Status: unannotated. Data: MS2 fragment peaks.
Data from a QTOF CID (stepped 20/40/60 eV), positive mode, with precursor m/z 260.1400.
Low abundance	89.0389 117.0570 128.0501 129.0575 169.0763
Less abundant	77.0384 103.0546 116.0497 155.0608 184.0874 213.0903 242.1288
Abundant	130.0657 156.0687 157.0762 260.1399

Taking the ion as [M+H]+, the neutral mass is 260.1400 - 1.0073 = 259.1327 Da.
Mass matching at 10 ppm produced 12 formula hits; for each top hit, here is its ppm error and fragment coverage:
C14H17N3O2 +2.5 ppm, 100%
C9H17F4N3O +7.5 ppm, 10%
C7H14FN9O +8.4 ppm, 100%
Coverage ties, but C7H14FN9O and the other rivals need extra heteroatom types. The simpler C14H17N3O2 is right (+2.5 ppm; RDBE 8).
Consistent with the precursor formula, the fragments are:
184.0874 C11H10N3+, loss of C3H8O2
157.0762 C10H9N2+, loss of C4H9NO2
156.0687 C10H8N2+, loss of C4H10NO2
130.0657 C9H8N+, loss of C5H10N2O2
77.0384 C6H5+, loss of C8H13N3O2; phenyl
For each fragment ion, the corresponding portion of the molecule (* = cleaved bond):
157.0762 *Cc1ccccc1-n1ccnc1
156.0687 *Cc1ccccc1-n1ccnc1
77.0384 *c1ccccc1*
It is 2-ethoxy-N-{[2-(1H-imidazol-1-yl)phenyl]methyl}acetamide, C14H17N3O2; SMILES string CCOCC(=O)NCc1ccccc1-n1ccnc1.
